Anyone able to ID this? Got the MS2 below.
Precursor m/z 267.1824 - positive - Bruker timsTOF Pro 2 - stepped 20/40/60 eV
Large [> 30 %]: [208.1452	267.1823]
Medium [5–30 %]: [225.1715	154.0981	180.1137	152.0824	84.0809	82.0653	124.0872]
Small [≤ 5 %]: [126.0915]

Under [M+H]+, neutral M equals 267.1824 - 1.0073 = 266.1751 Da.
Q: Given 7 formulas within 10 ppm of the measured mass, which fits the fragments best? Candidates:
C10H23FN4O3 -1.1 ppm, 86%
C11H27N2O3P -3.0 ppm, 94%
C13H22N4O2 +3.2 ppm, 100%
C8H23ClN8 +6.4 ppm, 74%
Looks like C13H22N4O2 is the answer: fragments fit, +3.2 ppm, RDBE 5.
Main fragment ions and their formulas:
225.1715 C11H21N4O+, loss of ketene (C2H2O)
208.1452 C11H18N3O+, loss of C2H5NO
180.1137 C9H14N3O+, loss of C4H9NO
154.0981 C7H12N3O+, loss of C6H11NO
152.0824 C7H10N3O+, loss of C6H13NO
126.0915 C7H12NO+, loss of C6H11N3O
124.0872 C6H10N3+, loss of C7H13NO2
84.0809 C5H10N+, loss of C8H13N3O2; tetrahydropyridinium (piperidine type)
82.0653 C5H8N+, loss of C8H15N3O2
Fragmentation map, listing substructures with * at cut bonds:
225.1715 *NC1CCCN(c2noc(C(C)(C)C)n2)C1
208.1452 *C1CCCN(c2noc(C(C)(C)C)n2)C1
126.0915 *CCCC(C*)NC(C)=O
84.0809 *C1CCCN(*)C1
The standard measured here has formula C13H22N4O2 and structure CC(=O)NC1CCCN(c2noc(C(C)(C)C)n2)C1.
